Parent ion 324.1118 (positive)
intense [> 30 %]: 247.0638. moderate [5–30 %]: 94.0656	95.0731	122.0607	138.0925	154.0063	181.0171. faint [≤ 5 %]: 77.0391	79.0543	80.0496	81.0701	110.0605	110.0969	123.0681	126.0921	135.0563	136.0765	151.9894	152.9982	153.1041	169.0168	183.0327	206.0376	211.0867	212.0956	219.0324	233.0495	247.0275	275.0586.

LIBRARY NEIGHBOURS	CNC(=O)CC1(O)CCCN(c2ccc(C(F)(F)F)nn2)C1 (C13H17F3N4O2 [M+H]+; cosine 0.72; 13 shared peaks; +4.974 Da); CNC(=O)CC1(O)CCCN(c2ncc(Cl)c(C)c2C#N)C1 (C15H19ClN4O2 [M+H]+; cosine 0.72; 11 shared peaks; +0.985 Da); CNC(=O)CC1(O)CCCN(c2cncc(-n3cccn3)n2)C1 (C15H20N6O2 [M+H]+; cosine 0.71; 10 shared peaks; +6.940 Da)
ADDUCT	[M+H]+
FORMULA	C15H18ClN3O3
PRECURSOR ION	C15H19ClN3O3+
SMILES	CNC(=O)CC1(O)CCCN(c2noc3ccc(Cl)cc23)C1
INSTRUMENT	Bruker timsTOF Pro 2
COLLISION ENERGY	40 eV
CCS	170.6
